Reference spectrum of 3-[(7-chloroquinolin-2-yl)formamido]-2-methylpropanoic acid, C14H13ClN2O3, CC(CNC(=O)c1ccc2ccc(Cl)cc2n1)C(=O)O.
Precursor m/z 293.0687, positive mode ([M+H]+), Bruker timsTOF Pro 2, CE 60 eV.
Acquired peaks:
+ (0-5%): 99.0245
++ (5-30%): 126.0345 [C9H4N+] 127.0424 [C9H5N+] 135.0004 154.0410
+++ (30-100%): 162.0114 [C9H5ClN+]
Ion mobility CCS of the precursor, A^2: 166.7
